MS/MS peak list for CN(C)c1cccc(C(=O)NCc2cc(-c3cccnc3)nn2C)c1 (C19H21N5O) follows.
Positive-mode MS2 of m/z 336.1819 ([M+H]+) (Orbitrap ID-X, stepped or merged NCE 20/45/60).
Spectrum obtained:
mz <- c(172.0868, 336.1820, 160.0868, 148.0755, 107.0728, 120.0806, 320.1508, 187.0978, 145.0759, 106.0650, 134.0599, 143.0603, 163.0865)
RelativeIntensity <- c(100, 82, 15, 13, 6, 5, 5, 4, 3, 3, 3, 2, 2)
label <- c("C10H10N3+", "C19H22N5O+", "C9H10N3+", "C9H10NO+", "C7H9N+", "C8H10N+", "C18H18N5O+", "C10H11N4+", "C9H9N2+", "C7H8N+", "C8H8NO+", "C9H7N2+", "C9H11N2O+")
